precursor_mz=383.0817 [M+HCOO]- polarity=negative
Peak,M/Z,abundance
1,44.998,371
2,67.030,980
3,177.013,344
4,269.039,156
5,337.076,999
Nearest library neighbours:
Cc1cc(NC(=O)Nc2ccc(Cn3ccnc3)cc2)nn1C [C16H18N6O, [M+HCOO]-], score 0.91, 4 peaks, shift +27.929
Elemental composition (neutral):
C17H14N4O2S
Formula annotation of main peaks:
337.076 C17H13N4O2S-; 177.013 C8H5N2OS-; 67.030 C3H3N2-
Can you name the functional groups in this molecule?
amide, benzene ring, furan, pyrazole, thiazole
SMILES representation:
O=C(NCC(c1ccco1)n1cccn1)c1ccc2ncsc2c1
Instrument:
Orbitrap ID-X, MSn scans merged into one pseudo-MS2
Which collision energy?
NCE 15/20/40/60 merged
